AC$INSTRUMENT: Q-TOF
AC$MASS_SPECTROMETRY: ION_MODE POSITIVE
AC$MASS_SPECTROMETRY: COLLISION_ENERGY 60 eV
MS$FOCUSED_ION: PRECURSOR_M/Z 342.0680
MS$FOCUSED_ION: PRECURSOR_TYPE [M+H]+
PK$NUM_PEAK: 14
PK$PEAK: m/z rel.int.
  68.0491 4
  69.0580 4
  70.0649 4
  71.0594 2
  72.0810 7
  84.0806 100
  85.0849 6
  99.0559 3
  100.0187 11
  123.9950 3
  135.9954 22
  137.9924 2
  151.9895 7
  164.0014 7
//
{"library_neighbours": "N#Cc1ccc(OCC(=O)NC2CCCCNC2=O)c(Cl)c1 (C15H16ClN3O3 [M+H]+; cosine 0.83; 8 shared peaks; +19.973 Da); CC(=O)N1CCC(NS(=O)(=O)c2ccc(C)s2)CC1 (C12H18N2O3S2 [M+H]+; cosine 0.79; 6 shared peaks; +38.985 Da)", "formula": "C14H16ClN3O3S", "groups": "lactam; nitrile; sulfonamide; benzene ring; piperazine; aryl chloride", "smiles": "S(=O)(=O)(c1ccc(Cl)cc1C#N)N1CCNC(=O)C1CCC"}
